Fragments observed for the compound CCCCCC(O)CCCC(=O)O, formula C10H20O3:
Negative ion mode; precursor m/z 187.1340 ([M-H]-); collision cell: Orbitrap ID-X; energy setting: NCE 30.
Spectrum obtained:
- 30-100%: 71.050 [C4H7O-], 99.081 [C6H11O-], 141.128 [C9H17O-]
- 5-30%: 113.097 [C7H13O-], 185.118, 187.133 [C10H19O3-]
